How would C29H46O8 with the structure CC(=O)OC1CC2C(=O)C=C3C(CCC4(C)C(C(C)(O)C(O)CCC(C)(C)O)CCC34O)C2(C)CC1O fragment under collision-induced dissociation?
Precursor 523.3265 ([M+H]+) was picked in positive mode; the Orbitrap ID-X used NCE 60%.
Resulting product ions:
peaks = {69.070: (100, "C5H9+"), 81.069: (90, "C6H9+"), 93.069: (30, "C7H9+"), 97.064: (32, "C6H9O+"), 107.085: (48, "C8H11+"), 123.080: (31, "C8H11O+"), 125.096: (32, "C8H13O+"), 145.101: (23, "C11H13+"), 165.127: (24, "C11H17O+"), 173.096: (57, "C12H13O+"), 225.127: (25, "C16H17O+"), 255.174: (26, "C18H23O+")}
